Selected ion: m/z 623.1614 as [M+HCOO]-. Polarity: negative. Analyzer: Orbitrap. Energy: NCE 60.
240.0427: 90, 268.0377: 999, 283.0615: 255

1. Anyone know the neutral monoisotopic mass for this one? 578.1636
2. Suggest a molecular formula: C27H30O14
3. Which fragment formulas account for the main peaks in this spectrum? 283.0615 C16H11O5-; 268.0377 C15H8O5-; 240.0427 C14H8O4-
4. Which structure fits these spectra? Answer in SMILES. COc1cc2c(=O)c(-c3ccc(O)cc3)coc2cc1OC1OC(COC2OCC(O)C(O)C2O)C(O)C(O)C1O
5. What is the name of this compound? 6''-O-xylosyl-glycitin
